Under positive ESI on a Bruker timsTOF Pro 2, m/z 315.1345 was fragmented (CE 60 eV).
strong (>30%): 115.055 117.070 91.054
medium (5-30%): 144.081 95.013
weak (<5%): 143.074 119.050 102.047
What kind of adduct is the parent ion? [M+H]+. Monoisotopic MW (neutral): 314.1267. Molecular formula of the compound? C17H18N2O4. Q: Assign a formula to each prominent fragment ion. 144.081 C10H10N+, 143.074 C10H9N+, 95.013 C5H3O2+, 91.054 C7H7+. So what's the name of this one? methyl 1-({[2-(4-methylphenyl)-1,3-oxazol-4-yl]methyl}carbamoyl)cyclopropane-1-carboxylate. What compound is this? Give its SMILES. COC(=O)C1(C(=O)NCc2coc(-c3ccc(C)cc3)n2)CC1.
